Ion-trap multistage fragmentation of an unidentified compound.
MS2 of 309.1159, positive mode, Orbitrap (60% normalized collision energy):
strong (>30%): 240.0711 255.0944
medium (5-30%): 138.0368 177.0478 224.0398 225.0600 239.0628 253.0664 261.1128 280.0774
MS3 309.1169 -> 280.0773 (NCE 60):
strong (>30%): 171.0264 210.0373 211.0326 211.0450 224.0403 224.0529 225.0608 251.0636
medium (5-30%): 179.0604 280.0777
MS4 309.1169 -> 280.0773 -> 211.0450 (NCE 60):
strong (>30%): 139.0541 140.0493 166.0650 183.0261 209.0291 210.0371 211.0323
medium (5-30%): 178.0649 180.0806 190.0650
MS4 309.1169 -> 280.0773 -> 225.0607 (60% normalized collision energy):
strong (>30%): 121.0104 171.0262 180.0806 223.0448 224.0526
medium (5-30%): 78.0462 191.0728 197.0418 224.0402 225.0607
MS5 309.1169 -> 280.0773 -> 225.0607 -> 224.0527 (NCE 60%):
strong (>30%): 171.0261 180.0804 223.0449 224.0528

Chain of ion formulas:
C17H17N4S+ -(C2H5)-> C15H12N4S+ -(C2H3N3)-> C13H9NS+
C17H17N4S+ -(C2H5)-> C15H12N4S+ -(CHN3)-> C14H11NS+ -(H)-> C14H10NS+
1. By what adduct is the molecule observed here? [M+H]+
2. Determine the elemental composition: C17H16N4S
3. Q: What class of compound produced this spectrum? Thienodiazepines
4. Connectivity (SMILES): CCc1cc2c(s1)-n1c(C)nnc1CN=C2c1ccccc1
5. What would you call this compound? Deschloroetizolam
